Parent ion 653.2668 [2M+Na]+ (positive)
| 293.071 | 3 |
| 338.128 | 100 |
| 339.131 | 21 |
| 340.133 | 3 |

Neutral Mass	315.1383
Formula	C17H18FN3O2
Instrument	Bruker timsTOF Pro 2
Collision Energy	20/40/60 eV combined
Ccs	242.3
